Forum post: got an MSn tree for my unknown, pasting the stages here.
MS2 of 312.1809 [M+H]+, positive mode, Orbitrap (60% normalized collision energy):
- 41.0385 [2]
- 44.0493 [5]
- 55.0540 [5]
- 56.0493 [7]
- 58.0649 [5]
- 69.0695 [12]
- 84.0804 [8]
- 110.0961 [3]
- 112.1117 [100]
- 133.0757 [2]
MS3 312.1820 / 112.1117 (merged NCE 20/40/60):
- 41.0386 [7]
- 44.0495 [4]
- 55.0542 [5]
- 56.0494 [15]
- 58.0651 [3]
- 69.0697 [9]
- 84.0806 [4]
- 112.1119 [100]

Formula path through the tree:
C17H22N5O+, minus C10H8N4O gives C7H14N+
Formula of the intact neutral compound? C17H21N5O. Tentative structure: Cc1nc(-c2nn(CCN3CCCCC3)c3ccccc23)no1. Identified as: 3-(5-METHYL-1,2,4-OXADIAZOL-3-YL)-1-[2-(PIPERIDIN-1-YL)ETHYL]-1H-INDAZOLE.
